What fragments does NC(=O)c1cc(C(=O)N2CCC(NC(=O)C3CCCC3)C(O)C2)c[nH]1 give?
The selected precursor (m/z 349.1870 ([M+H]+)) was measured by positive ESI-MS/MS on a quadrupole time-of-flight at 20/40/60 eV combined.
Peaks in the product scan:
strong (>30%): 213.1604 195.1501 137.0350 120.0084 82.0652
medium (5-30%): 349.1868 331.1762 253.1301
weak (<5%): 218.0933 117.1025 114.0912 100.0756 99.0919 92.0131 70.0657 69.0699
CCS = 189.8
